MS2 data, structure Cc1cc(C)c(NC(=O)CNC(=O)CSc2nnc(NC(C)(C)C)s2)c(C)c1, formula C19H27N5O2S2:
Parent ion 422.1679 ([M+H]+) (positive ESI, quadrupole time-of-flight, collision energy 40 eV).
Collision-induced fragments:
98.0351:34 136.1127:6[C9H14N+] 145.9846:2[C3H4N3S2+] 173.9798:100[C4H4N3OS2+] 175.9757:10 203.0061:5[C5H7N4OS2+] 230.0422:31[C8H12N3OS2+] 231.0011:3 232.0384:3 233.1287:3[C13H17N2O2+]
CCS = 195.5
